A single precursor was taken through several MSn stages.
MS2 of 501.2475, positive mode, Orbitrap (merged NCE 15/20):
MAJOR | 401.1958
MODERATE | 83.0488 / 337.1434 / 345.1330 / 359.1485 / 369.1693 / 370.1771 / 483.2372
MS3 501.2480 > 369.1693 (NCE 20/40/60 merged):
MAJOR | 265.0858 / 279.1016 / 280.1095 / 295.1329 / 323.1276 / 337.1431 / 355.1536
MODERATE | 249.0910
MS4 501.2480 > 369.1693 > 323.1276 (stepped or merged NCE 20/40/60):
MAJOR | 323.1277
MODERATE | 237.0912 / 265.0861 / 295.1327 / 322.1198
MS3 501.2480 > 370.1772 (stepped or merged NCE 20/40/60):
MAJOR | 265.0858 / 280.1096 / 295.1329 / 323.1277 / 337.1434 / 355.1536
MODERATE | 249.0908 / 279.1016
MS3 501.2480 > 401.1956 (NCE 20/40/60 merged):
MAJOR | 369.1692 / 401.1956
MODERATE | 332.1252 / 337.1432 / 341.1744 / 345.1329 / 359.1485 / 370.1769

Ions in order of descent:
C28H37O8+ -(C6H12O3)-> C22H25O5+ -(C2H6O)-> C20H19O4+
C28H37O8+ -(C6H11O3)-> C22H26O5+
C28H37O8+ -(C5H8O2)-> C23H29O6+
Precursor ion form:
[M+H]+
Suggest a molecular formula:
C28H36O8
Assigned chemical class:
Phenylpropanoids and polyketides / Tannins
What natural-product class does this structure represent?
Shikimates and Phenylpropanoids; Lignans
Structure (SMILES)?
CC=C(C)C(=O)Oc1c(OC)c(OC)cc2c1-c1c(cc(OC)c(OC)c1OC)CC(C)(O)C(C)C2
